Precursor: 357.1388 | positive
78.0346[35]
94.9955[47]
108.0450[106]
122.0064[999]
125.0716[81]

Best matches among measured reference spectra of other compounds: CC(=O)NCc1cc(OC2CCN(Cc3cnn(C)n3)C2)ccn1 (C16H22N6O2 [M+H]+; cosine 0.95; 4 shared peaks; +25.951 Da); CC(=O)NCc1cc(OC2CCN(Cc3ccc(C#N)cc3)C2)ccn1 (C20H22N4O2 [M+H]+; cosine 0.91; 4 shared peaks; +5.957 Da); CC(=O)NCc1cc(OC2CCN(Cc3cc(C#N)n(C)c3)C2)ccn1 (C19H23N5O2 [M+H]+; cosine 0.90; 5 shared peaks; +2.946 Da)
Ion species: [M+H]+
Which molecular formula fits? C18H20N4O2S
What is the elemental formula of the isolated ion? C18H21N4O2S+
Contained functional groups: amide, tertiary amine, nitrile, pyridine, pyrrolidine, thiophene
Proposed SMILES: CC(=O)NCc1cc(OC2CCN(Cc3cc(C#N)cs3)C2)ccn1
Instrument: Bruker timsTOF Pro 2
Energy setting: 60 eV
CCS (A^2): 176.6
